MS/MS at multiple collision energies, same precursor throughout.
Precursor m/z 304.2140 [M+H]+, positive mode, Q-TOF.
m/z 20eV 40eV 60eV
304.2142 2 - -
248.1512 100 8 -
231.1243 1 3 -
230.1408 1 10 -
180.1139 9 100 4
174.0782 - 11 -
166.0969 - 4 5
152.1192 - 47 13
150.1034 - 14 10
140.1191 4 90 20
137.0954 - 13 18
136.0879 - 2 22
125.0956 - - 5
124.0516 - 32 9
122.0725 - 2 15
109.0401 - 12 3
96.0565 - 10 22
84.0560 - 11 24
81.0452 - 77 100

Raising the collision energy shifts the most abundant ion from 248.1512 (C12H18N5O+) to 81.0452 (C4H5N2+).
Fragments: 248.1512 C12H18N5O+, 180.1139 C9H14N3O+, 174.0782 C8H8N5+, 152.1192 C8H14N3+, 150.1034 C8H12N3+, 140.1191 C7H14N3+, 136.0879 C7H10N3+, 124.0516 C5H6N3O+
Formula: C16H25N5O
Smiles: CC(C)(C)c1cc(NC(=O)Cn2cccn2)n(C(C)(C)C)n1
Name: N-(1,3-di-tert-butyl-1H-pyrazol-5-yl)-2-(1H-pyrazol-1-yl)acetamide
